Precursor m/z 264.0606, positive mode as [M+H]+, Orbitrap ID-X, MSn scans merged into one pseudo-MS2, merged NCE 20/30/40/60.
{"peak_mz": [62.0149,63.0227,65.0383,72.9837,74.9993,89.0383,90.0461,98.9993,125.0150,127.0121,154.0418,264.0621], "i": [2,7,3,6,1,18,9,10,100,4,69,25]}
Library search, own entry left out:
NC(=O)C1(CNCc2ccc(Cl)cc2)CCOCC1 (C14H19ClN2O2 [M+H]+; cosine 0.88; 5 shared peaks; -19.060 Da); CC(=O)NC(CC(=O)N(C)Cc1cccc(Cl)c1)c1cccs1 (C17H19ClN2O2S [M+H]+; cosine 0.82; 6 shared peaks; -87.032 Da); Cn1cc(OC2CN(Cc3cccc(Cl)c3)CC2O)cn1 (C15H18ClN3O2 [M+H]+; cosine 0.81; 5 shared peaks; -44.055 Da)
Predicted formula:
C14H14ClNS
Annotate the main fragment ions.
154.0418 C8H9ClN+; 125.0150 C7H6Cl+; 89.0383 C7H5+
Which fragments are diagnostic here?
125.0150 = chlorobenzyl
Molecule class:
Thienopyridines
Substance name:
ticlopidine
Predicted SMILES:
Clc1ccccc1CN1CCc2sccc2C1
